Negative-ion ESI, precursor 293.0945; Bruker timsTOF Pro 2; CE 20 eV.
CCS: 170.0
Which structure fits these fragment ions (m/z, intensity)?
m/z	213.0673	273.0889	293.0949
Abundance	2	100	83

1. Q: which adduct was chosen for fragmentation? [M-H]-
2. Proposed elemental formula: C14H15FN2O4
3. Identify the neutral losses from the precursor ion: FH (hydrogen fluoride) to 273.0889
4. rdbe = 8
5. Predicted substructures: amide; benzene ring
6. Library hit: N-[4-(fluoromethyl)oxan-4-yl]-2-oxo-2,3-dihydro-1,3-benzoxazole-5-carboxamide
7. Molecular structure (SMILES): O=C(NC1(CF)CCOCC1)c1ccc2oc(=O)[nH]c2c1
